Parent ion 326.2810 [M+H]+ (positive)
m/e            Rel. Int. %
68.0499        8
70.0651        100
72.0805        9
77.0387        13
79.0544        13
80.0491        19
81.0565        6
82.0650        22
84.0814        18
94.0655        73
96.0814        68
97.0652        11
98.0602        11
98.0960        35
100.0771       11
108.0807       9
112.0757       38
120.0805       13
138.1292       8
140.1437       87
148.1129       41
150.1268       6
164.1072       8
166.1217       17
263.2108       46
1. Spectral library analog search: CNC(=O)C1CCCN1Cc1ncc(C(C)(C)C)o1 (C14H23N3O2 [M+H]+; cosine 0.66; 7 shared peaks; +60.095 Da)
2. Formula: C18H35N3O2
3. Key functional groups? lactam, alcohol, tertiary amine, piperidine
4. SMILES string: CN(C)CC1(O)CCCN(C2CCCN(CC(C)(C)C)C2=O)C1
5. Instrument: Bruker timsTOF Pro 2
6. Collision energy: 60 eV
7. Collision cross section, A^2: 178.1
